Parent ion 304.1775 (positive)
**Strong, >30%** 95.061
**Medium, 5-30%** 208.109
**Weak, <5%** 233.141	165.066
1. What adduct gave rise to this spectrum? [M+H]+
2. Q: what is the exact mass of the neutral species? 303.1695
3. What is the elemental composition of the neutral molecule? C15H21N5O2
4. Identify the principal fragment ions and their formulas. 208.109 C10H14N3O2+, 165.066 C8H9N2O2+, 95.061 C5H7N2+
5. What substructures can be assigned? amide, pyrazole
6. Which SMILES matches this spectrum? CCN(Cc1cnn(C)c1)C(=O)c1nn2c(c1C)OCCC2
7. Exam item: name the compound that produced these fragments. N-ethyl-3-methyl-N-[(1-methyl-1H-pyrazol-4-yl)methyl]-5H,6H,7H-pyrazolo[3,2-b][1,3]oxazine-2-carboxamide
8. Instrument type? Bruker timsTOF Pro 2
9. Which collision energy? 20 eV
10. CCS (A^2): 246.2
